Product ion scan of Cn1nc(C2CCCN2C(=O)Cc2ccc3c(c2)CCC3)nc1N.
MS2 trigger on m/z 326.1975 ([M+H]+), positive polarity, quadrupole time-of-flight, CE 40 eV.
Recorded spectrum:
over 30%: 131.0860 [C10H11+]; 151.0983 [C7H11N4+]. 5 to 30%: 99.0669 [C3H7N4+]; 168.1251 [C7H14N5+]. up to 5%: 91.0546 [C7H7+]; 95.0607; 111.0668 [C4H7N4+]; 139.0985 [C6H11N4+].
CCS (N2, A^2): 184.0
